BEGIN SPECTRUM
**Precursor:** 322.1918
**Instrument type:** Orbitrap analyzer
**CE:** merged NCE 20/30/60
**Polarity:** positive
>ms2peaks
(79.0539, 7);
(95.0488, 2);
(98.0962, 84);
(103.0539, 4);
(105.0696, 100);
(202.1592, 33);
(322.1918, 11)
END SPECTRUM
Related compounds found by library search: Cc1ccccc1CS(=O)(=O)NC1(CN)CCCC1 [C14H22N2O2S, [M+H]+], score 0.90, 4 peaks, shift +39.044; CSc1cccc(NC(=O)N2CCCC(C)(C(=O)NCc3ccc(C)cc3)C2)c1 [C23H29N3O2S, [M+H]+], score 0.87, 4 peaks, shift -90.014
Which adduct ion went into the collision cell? [M+H]+
Candidate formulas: C12H25ClFN7 (+0.4 ppm), C20H23N3O (+1.3 ppm), C10H21F2N9O (+2.5 ppm); 9 CHNOPSFCl formulas within 5 ppm
Which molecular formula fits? C20H23N3O
Major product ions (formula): 202.1592 C14H20N+; 105.0696 C8H9+; 98.0962 C6H12N+
Compound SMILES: CC(c1ccccc1)N1CCC(COc2cc(C#N)ccn2)CC1
